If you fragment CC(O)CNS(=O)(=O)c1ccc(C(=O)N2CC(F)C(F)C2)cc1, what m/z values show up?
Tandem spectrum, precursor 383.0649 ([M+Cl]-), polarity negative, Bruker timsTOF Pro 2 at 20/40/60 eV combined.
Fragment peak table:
(66.0355, 4) / (185.0699, 3) / (186.0559, 8) / (210.0740, 26) / (226.0686, 24) / (274.0356, 4) / (289.0464, 14) / (307.0750, 4) / (327.0812, 4) / (347.0893, 100)
